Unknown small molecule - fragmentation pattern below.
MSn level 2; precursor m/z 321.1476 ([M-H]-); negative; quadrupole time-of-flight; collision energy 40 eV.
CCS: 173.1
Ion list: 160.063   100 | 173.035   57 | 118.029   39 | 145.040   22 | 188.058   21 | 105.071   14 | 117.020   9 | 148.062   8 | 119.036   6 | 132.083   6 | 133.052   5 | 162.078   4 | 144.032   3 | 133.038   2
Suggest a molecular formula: C17H18N6O
Deduced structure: CN(CC(=O)NCC1Cc2ccccc21)c1ncnc2nc[nH]c12
Proposed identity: N-({bicyclo[4.2.0]octa-1,3,5-trien-7-yl}methyl)-2-[methyl(7H-purin-6-yl)amino]acetamide
